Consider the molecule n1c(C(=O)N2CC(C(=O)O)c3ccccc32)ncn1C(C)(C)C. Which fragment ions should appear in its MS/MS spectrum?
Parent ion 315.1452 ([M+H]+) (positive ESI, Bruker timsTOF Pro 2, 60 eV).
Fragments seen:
MZ	144.045	118.066	117.058	116.050	96.020	92.060	91.055	89.039
int	55	85	10	47	100	8	14	14
annotation	C9H6NO+	C8H8N+	C8H7N+	C8H6N+	C3H2N3O+	-	C7H7+	C7H5+
